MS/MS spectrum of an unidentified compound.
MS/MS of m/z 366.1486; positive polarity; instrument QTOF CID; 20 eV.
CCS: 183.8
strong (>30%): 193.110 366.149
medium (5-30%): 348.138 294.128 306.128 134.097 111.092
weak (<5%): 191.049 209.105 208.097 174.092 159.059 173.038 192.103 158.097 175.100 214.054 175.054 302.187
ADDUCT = [M+H]+
NEUTRAL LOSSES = H2O (water) to 348.138; C2H4O2 (acetic acid) to 306.128
FORMULA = C17H23N3O4S
SMILES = CCn1cc(S(=O)(=O)N(CCC(=O)O)c2cc(C)cc(C)c2)nc1C
